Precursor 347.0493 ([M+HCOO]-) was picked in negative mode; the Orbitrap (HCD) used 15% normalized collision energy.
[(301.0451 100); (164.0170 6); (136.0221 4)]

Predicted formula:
C15H11FN2O2S
What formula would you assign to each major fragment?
301.0451 C15H10FN2O2S-; 164.0170 C8H6NOS-; 136.0221 C7H6NS-
Neutral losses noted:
CH2O2 (formic acid from the adduct) to 301.0451
Compound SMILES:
O=C(Cn1c(=O)sc2ccccc21)Nc1cccc(F)c1
